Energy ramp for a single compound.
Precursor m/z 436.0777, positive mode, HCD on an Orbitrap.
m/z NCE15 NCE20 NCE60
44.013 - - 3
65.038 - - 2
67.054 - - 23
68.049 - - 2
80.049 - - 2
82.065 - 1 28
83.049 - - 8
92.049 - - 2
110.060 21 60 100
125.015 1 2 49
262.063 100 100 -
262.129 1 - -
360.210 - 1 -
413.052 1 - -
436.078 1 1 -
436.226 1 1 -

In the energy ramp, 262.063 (C14H13ClNO2+) starts as the base peak and 110.060 (C6H8NO+) ends as it.
Anyone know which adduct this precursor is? [M+H]+. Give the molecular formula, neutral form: C21H19ClFNO4S. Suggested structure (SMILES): Clc1ccc(CC(=O)NCC(c2ccco2)S(=O)(=O)c2ccc(F)c(C)c2)cc1. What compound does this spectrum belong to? 2-(4-chlorophenyl)-N-[2-(4-fluoro-3-methylbenzenesulfonyl)-2-(furan-2-yl)ethyl]acetamide.
